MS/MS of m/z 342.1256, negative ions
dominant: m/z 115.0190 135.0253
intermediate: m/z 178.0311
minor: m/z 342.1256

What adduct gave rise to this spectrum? [M-H]-
Formula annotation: C18H18FN3O3
Exercise: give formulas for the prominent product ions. 178.0311 C9H5FNO2-, 135.0253 C8H4FO-, 115.0190 C8H3O-
Predicted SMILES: C1(CNC(=O)c2ccc(F)c3occc23)CCOC1c1ccnn1C
Substance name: 7-fluoro-N-{[(2R,3S)-2-(1-methyl-1H-pyrazol-5-yl)oxolan-3-yl]methyl}-1-benzofuran-4-carboxamide
MS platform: Bruker timsTOF Pro 2
Energy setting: 40 eV
CCS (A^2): 189.5
